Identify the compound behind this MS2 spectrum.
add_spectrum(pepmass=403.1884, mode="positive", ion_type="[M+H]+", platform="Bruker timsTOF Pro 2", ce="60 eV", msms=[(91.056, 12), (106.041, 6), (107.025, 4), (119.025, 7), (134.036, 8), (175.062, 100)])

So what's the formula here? C22H22N6O2
Identify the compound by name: (2S,3S)-2-(1-benzyl-1H-pyrazol-4-yl)-N-{2-methyl-[1,2,4]triazolo[1,5-a]pyridin-6-yl}oxolane-3-carboxamide
Inferred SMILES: Cc1nc2ccc(NC(=O)C3CCOC3c3cnn(Cc4ccccc4)c3)cn2n1
